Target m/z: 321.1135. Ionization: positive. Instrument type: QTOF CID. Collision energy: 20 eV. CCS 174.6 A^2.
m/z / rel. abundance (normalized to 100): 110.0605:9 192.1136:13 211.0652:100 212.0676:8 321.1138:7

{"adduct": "[M+H]+", "neutral_mass": "320.1055", "formula": "C13H16N6O2S", "smiles": "C1CC1c1nc(C2CCCN2CC(=O)Nc2nncs2)no1", "name": "2-[2-(5-cyclopropyl-1,2,4-oxadiazol-3-yl)pyrrolidin-1-yl]-N-(1,3,4-thiadiazol-2-yl)acetamide"}
